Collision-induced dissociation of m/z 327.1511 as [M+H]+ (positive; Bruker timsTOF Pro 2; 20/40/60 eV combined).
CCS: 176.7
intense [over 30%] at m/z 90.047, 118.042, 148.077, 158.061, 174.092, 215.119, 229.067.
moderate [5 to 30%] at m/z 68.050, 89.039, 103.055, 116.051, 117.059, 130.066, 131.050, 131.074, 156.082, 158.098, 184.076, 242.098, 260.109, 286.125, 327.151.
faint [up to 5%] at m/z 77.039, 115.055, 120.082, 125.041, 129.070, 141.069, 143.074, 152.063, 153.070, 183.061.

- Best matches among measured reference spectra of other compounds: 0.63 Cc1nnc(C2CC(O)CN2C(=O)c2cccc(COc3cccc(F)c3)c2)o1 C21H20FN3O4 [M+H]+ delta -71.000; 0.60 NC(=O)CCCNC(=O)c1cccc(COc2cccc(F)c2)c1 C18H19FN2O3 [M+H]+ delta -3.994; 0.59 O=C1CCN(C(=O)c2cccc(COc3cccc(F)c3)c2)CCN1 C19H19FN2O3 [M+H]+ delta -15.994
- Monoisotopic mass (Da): 326.1431
- Formulas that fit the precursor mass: C19H19FN2O2 (+2.4 ppm), C16H23ClF4 (+4.2 ppm), C11H23FN4O4S (+4.4 ppm), C14H19F5N2O (+6.3 ppm); 44 CHNOPSFCl formulas within 10 ppm
- From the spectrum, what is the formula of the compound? C19H19FN2O2
- Can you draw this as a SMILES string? CC(CC#N)N(C)C(=O)c1cccc(COc2cccc(F)c2)c1
